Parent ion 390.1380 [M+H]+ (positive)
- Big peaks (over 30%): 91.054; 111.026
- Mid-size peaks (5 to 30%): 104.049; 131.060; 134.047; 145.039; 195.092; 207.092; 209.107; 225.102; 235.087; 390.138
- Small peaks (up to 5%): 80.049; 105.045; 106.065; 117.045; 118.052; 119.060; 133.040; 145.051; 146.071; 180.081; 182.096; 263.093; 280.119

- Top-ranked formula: C21H19N5OS
- Peak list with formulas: 111.026 C6H7S+; 91.054 C7H7+
- RDBE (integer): 15
- Functional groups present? amide; benzene ring; pyridine; thiophene
- SMILES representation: O=C(NCCc1cccs1)c1nnn(Cc2ccccc2)c1-c1ccncc1
- Instrument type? Orbitrap ID-X
- Collision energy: NCE 45%
